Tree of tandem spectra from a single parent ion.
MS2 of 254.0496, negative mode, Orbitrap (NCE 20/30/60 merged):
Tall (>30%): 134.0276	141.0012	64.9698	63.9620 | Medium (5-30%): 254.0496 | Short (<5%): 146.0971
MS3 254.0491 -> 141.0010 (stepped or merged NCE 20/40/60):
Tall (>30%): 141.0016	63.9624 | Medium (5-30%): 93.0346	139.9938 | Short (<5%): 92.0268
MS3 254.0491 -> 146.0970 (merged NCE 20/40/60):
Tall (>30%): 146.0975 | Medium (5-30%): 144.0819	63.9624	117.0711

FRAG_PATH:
C11H12NO4S- -(C5H7NO2)-> C6H5O2S-
1. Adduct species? [M-H]-
2. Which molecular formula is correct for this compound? C11H13NO4S
3. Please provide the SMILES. C=CCN(C)S(=O)(=O)c1cccc(C(=O)O)c1
